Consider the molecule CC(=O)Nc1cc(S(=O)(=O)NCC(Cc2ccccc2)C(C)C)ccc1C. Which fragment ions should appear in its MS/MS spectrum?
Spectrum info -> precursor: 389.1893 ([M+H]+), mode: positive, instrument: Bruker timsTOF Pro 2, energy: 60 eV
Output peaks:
65.039 3 C5H5+
77.039 24 C6H5+
79.055 26 C6H7+
91.055 100 C7H7+
103.055 7 C8H7+
105.071 34 C8H9+
106.067 24 C4H12NS+
107.050 9
120.082 5 C8H10N+
148.077 19 C9H10NO+
